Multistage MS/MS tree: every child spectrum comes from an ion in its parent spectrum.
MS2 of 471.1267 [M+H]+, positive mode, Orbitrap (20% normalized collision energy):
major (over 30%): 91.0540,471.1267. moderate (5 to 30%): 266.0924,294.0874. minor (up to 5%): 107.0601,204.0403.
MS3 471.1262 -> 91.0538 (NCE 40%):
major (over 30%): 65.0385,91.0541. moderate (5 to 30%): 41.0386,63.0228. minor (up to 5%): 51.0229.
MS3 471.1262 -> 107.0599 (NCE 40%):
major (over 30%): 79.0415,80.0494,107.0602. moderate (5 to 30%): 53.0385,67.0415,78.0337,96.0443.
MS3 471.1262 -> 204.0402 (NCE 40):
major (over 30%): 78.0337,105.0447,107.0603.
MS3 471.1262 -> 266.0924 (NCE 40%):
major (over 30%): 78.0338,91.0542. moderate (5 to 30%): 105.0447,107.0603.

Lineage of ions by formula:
C23H18F3N4O4+ -(C16H11F3N4O4)-> C7H7+
C23H18F3N4O4+ -(C14H12F3NO)-> C9H6N3O3+
C23H18F3N4O4+ -(C8H6F3NO2)-> C15H12N3O2+
Chemical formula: C23H17F3N4O4. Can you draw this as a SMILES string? O=C(Cn1c(=O)n(Cc2ccccc2)c(=O)c2ncccc21)Nc1ccc(OC(F)(F)F)cc1.
